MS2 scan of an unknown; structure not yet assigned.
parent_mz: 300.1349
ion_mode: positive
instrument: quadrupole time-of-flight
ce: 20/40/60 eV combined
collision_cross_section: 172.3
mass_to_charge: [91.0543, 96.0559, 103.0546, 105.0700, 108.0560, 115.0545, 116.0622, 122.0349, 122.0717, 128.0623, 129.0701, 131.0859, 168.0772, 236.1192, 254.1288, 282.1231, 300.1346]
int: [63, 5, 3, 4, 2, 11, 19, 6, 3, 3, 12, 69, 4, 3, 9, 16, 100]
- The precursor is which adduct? [M+H]+
- Major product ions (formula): 131.0859 C10H11+, 116.0622 C9H8+, 91.0543 C7H7+
- Neutral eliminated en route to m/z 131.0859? C6H7N3O3
- Deduce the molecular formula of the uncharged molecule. C16H17N3O3
- In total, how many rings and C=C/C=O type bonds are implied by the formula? 10
- Detected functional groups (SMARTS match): carboxylic acid, amide, benzene ring, pyrazole
- Give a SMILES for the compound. Cc1ccccc1C1(C(=O)Nc2ccn(CC(=O)O)n2)CC1
